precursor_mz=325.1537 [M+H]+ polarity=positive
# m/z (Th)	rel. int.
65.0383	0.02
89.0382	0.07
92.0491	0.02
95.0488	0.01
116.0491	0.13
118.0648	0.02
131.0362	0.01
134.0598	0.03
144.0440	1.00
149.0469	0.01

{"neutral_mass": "324.1474", "candidate_formulas": "C14H21ClN6O (-0.4 ppm), C11H24N4O5S (-1.0 ppm), C19H20N2O3 (-3.0 ppm), C17H19F3N2O (+4.6 ppm); 21 CHNOPSFCl formulas within 5 ppm", "formula": "C19H20N2O3", "rdbe": "11", "groups": "amide; methoxy; benzene ring; indole", "smiles": "COc1cccc(C(CNC(=O)c2cc3ccccc3[nH]2)OC)c1", "instrument": "Orbitrap ID-X", "collision_energy": "NCE 60"}
